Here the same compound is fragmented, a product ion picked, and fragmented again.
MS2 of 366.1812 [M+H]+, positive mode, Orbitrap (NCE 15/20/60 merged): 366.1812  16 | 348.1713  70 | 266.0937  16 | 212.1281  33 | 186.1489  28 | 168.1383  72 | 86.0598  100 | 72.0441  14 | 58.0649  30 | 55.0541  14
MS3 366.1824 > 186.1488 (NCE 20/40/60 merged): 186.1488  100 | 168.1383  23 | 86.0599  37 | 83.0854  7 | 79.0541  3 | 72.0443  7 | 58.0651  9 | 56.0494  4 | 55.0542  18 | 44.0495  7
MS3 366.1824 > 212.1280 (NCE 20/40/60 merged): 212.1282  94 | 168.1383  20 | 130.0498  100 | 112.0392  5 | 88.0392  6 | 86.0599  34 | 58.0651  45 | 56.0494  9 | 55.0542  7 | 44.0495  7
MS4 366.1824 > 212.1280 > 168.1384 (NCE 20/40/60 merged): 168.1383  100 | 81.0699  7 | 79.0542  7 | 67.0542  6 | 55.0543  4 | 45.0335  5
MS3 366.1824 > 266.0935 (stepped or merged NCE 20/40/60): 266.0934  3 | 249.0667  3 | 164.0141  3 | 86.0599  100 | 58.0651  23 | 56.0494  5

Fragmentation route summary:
C18H25FN3O4+ -(C8H5FN2O2)-> C10H20NO2+
C18H25FN3O4+ -(C7H7FN2O)-> C11H18NO3+ -(CO2)-> C10H18NO+
C18H25FN3O4+ -(C6H12O)-> C12H13FN3O3+
FORMULA	C18H24FN3O4
SMILES	NC(=O)c1cc(NC(=O)N2CCOCC2C2CCCCC2O)ccc1F
